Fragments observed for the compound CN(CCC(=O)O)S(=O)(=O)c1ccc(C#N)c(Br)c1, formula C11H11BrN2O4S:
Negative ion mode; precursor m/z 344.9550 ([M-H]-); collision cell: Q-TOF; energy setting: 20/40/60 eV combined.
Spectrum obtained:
{272.9336 / 100.0% "C8H6BrN2O2S-", 208.9714 / 55.4%, 129.0454 / 7.0%, 78.9194 / 32.1% "Br-"}
CCS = 164.0
